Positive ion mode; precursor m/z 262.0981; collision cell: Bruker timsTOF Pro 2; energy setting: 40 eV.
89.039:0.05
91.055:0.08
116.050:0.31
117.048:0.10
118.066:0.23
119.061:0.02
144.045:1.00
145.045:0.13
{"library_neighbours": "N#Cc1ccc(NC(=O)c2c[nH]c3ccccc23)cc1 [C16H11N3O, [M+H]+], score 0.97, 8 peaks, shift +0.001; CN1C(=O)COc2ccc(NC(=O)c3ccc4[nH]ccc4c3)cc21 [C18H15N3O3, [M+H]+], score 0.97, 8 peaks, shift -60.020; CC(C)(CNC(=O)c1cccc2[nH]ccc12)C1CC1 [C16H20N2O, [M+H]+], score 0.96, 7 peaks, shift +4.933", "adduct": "[M+H]+", "formula": "C16H11N3O", "fragments": "144.045 C9H6NO+; 118.066 C8H8N+; 116.050 C8H6N+", "groups": "amide, nitrile, benzene ring, indole", "smiles": "N#Cc1ccccc1NC(=O)c1c[nH]c2ccccc12"}
